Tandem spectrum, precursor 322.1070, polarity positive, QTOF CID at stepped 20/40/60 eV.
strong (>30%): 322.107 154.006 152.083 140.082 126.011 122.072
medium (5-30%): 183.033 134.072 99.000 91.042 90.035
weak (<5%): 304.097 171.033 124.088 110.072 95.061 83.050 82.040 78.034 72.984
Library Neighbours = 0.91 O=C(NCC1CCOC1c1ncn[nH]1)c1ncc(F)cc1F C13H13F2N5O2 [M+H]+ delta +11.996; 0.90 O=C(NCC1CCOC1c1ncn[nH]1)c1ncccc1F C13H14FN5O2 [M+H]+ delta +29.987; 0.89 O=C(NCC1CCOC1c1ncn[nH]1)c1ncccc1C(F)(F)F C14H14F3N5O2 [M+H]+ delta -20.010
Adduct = [M+H]+
Neutral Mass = 321.0993
Candidate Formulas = C9H13F2N7O4 (0.0 ppm), C14H16ClN5O2 (+1.5 ppm), C9H16FN7O3S (-6.9 ppm), C11H19F4NO3S (-7.6 ppm), C14H21ClFNO2S (+9.9 ppm); 63 CHNOPSFCl formulas within 10 ppm
Formula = C14H16ClN5O2
Smiles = Cc1c(Cl)cncc1C(=O)NCC1CCOC1c1ncn[nH]1
